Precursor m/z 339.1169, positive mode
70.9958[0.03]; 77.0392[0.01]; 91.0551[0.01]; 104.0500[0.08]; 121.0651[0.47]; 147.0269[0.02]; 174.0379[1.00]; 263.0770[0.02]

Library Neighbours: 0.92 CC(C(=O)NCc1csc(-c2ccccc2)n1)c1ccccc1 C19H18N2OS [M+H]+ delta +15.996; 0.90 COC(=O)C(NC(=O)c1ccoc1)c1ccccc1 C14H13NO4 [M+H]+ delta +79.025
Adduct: [M+H]+
Formula: C19H18N2O2S
Fragments: 174.0379 C10H8NS+; 121.0651 C8H9O+; 104.0500 C7H6N+
Diagnostic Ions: 121.0651 = methoxybenzyl
Class: Benzenoids > Benzene and substituted derivatives
Smiles: COc1ccc(CC(=O)NCc2csc(-c3ccccc3)n2)cc1
Instrument: Bruker timsTOF Pro 2
Collision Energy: 40 eV
Ccs: 183.2
